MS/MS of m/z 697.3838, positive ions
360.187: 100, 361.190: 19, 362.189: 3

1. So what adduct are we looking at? [2M+Na]+
2. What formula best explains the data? C15H26F3N3O2
3. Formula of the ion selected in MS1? C30H52F6N6NaO4+
4. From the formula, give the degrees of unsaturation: 3
5. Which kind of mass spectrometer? Bruker timsTOF Pro 2
6. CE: 20 eV
7. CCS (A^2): 248.6
